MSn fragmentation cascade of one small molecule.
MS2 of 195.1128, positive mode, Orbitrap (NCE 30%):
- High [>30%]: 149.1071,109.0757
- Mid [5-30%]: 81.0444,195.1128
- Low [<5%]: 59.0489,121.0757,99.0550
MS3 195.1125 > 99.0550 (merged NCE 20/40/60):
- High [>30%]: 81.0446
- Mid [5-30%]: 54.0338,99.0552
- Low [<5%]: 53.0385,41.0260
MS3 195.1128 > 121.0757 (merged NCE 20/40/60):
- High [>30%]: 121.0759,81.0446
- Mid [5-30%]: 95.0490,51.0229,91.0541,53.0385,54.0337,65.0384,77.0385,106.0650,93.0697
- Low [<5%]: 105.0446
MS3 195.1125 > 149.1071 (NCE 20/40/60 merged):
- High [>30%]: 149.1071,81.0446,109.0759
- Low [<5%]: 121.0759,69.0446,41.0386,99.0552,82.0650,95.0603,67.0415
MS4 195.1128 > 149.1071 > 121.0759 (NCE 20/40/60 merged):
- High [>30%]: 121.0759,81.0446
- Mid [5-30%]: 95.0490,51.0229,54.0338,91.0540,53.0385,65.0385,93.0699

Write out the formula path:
C10H15N2O2+ -(C3H6O2)-> C7H9N2+
C10H15N2O2+ -(CH2O2)-> C9H13N2+ -(C2H4)-> C7H9N2+
Adduct	[M+H]+
Formula	C10H14N2O2
Smiles	CC(C)(C(=O)O)n1ccc(C2CC2)n1
